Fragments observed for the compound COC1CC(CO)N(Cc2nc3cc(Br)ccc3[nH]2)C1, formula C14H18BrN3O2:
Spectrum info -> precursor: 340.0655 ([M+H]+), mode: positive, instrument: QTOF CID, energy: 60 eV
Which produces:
strong (>30%): 86.060 [C4H8NO+] 118.053 [C7H6N2+] 144.103 [C7H14NO2+]
medium (5-30%): 80.050 [C5H6N+] 82.065 [C5H8N+] 83.049 [C5H7O+] 84.081 [C5H10N+] 94.064 [C6H8N+] 103.042 112.076 [C6H10NO+] 130.053 [C8H6N2+] 196.972 [C7H6BrN2+] 198.975 208.971 [C8H6BrN2+]
weak (<5%): 100.075 [C5H10NO+] 117.047 [C7H5N2+]
Collision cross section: 170.7
